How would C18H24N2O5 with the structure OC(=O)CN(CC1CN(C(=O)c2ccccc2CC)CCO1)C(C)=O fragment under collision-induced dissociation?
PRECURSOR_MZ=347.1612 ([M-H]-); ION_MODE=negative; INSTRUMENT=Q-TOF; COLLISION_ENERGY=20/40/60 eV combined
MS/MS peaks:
strong (>30%): 305.1513 [C16H21N2O4-] 347.1619 [C18H23N2O5-]
medium (5-30%): 72.0456 [C3H6NO-] 149.0608 190.0869 [C11H12NO2-] 192.1034 [C11H14NO2-]
weak (<5%): 86.0609 [C4H8NO-] 105.0704 [C8H9-]
